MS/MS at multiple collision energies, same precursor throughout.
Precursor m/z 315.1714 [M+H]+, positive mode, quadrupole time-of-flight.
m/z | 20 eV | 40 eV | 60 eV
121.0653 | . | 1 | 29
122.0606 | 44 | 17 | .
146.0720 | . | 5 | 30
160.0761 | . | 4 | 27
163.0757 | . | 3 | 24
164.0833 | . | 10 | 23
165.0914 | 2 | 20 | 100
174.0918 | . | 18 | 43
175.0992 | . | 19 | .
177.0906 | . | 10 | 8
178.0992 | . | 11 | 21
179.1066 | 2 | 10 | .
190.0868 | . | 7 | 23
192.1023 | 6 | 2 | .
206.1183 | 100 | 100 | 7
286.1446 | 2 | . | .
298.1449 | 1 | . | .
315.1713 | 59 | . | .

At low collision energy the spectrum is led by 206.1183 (C12H16NO2+); at high energy, 165.0914 (C10H13O2+) takes over.
1. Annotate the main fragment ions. 206.1183 C12H16NO2+; 190.0868 C11H12NO2+; 179.1066 C11H15O2+; 178.0992 C11H14O2+; 175.0992 C11H13NO+; 174.0918 C11H12NO+; 165.0914 C10H13O2+; 164.0833 C10H12O2+
2. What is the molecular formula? C18H22N2O3
3. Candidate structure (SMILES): COc1cc2c(cc1OC)CN(Cc1ncc(C3CC3)o1)CC2
4. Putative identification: 2-[(5-cyclopropyl-1,3-oxazol-2-yl)methyl]-6,7-dimethoxy-1,2,3,4-tetrahydroisoquinoline
